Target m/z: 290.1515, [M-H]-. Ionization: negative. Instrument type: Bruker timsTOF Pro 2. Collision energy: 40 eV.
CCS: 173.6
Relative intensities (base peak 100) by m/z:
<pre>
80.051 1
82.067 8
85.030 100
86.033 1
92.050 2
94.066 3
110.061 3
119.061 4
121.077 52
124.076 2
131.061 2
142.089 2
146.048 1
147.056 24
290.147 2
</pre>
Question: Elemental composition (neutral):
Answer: C15H21N3O3
Question: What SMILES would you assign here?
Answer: Cc1ccc(NC(=O)N2CCOC3(CCOC3)C2)c(C)n1
